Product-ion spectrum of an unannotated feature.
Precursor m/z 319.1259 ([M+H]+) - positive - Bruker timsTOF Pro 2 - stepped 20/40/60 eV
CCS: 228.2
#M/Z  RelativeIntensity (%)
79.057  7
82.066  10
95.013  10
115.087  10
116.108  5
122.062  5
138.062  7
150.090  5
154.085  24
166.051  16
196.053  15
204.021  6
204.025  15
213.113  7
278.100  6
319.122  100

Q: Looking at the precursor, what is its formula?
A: C14H18F3N2O3+
Q: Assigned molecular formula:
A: C14H17F3N2O3
Q: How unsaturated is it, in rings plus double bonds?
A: 6
Q: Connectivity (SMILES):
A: CC(NC(=O)c1ccoc1)C(=O)N1CCCC(C(F)(F)F)C1
Q: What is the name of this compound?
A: N-{1-oxo-1-[3-(trifluoromethyl)piperidin-1-yl]propan-2-yl}furan-3-carboxamide
